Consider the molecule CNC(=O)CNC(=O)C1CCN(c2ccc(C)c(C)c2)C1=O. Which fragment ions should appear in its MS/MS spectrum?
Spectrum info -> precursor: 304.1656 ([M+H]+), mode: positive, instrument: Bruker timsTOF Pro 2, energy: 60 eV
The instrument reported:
+++ [>30%] at m/z 216.102 [C13H14NO2+], 146.061 [C9H8NO+], 145.089 [C10H11N+], 144.082 [C10H10N+], 132.081 [C9H10N+], 131.073 [C9H9N+], 130.066 [C9H8N+], 105.070 [C8H9+].
